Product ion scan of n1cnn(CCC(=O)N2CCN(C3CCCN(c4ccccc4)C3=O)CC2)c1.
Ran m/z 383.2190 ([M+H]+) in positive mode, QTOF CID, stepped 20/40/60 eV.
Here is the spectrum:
strong (>30%): 146.0974 383.2196
medium (5-30%): 124.0514 124.0762 139.1234 148.1122 193.1338 260.1759 262.1664 314.1860
weak (<5%): 104.0500 131.0733
